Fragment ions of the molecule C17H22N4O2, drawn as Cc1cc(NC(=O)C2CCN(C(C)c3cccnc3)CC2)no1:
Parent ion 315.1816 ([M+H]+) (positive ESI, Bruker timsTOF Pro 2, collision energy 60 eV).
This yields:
(77.040,22) (78.036,29) (79.056,10) (84.082,7) (93.059,10) (94.066,8) (106.066,100) (108.082,12)
